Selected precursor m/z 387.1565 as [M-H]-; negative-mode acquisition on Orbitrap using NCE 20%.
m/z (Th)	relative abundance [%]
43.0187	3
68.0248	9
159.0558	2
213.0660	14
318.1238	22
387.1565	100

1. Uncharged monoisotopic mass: 388.1648
2. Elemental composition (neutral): C21H20N6O2
3. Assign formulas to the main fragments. 318.1238 C19H16N3O2-, 213.0660 C12H9N2O2-, 68.0248 C2H2N3-
4. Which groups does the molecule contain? amide, benzene ring, pyrimidine
5. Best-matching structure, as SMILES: O=C(CCCc1nc(=O)c2ccccc2[nH]1)Nc1ccc(Cn2cncn2)cc1
